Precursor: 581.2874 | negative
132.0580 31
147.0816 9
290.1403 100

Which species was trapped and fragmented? [2M-H]-
What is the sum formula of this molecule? C16H21NO4
SMILES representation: CCCCN1C(=O)CC(C(=O)O)C1c1ccc(OC)cc1
Instrument: Bruker timsTOF Pro 2
Collision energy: stepped 20/40/60 eV
CCS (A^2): 244.1
